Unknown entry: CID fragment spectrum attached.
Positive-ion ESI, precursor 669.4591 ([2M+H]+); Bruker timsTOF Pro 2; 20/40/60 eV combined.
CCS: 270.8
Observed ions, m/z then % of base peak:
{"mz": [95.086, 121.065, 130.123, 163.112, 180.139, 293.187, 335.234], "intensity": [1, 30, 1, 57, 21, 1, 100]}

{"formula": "C19H30N2O3", "smiles": "CC(C)Oc1ccc(CCNC(=O)NC2CCC(CO)CC2)cc1", "name": "3-{2-[4-(propan-2-yloxy)phenyl]ethyl}-1-[(1s,4s)-4-(hydroxymethyl)cyclohexyl]urea"}
